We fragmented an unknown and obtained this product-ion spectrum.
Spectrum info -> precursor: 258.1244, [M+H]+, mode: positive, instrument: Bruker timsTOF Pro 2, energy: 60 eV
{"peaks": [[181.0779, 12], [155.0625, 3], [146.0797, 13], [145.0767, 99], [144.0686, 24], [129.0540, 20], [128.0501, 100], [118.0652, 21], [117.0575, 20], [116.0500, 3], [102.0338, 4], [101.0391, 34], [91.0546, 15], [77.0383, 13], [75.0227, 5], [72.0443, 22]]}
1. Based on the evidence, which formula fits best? C14H15N3O2
2. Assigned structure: CC(=O)NCCC(=O)Nc1cccc2cccnc12
